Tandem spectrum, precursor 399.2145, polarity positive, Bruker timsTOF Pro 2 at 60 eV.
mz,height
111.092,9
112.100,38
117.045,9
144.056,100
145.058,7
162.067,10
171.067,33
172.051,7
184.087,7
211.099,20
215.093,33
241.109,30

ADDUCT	[M+H]+
FORMULA	C20H26N6O3
SMILES	C(=O)(c1cc(-n2ccnc2)ccn1)N1CCN(C(C)C(=O)N2CCOCC2)CC1
